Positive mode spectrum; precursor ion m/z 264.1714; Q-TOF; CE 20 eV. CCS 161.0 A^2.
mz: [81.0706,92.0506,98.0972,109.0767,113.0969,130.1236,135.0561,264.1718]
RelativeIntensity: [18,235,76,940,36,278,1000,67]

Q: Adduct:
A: [M+H]+
Q: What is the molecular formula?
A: C14H21N3O2
Q: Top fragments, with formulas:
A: 135.0561 C7H7N2O+; 130.1236 C7H16NO+; 109.0767 C6H9N2+; 98.0972 C6H12N+; 92.0506 C6H6N+
Q: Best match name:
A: 3-[(1S,2S)-2-methoxycyclohexyl]-1-[(pyridin-2-yl)methyl]urea
Q: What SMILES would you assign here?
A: COC1CCCCC1NC(=O)NCc1ccccn1
